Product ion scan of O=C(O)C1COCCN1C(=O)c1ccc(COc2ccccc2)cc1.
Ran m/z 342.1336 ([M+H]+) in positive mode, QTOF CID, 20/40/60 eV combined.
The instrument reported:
abundant [>30%]:
90.047 [C7H6+],118.042 [C8H6O+],211.076 [C14H11O2+]
less abundant [5-30%]:
89.039 [C7H5+]
low abundance [<5%]:
86.060 [C4H8NO+],155.086 [C12H11+],183.080 [C13H11O+]
CCS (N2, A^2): 187.2
